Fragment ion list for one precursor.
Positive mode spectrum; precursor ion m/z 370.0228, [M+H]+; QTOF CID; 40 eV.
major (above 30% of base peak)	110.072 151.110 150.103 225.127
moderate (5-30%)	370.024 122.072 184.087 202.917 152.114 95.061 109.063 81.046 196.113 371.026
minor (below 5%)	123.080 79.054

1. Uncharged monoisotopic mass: 369.0147
2. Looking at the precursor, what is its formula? C14H17BrN3O2S+
3. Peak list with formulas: 150.103 C8H12N3+, 122.072 C6H8N3+, 110.072 C5H8N3+
4. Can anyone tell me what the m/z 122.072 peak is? C6H8N3+
5. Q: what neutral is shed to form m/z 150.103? C6H5BrO2S
6. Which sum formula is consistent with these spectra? C14H16BrN3O2S
7. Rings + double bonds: 8
8. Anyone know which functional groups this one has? sulfonamide; benzene ring; pyrazole; aryl bromide
9. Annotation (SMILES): O=S(=O)(Nc1cc(C2CCCC2)[nH]n1)c1ccccc1Br
